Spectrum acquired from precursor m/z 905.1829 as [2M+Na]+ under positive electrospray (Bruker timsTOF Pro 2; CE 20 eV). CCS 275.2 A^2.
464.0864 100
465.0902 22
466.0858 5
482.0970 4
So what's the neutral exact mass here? 441.0970
Identify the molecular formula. C19H18F3N3O4S
Assign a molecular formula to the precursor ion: C38H36F6N6NaO8S2+
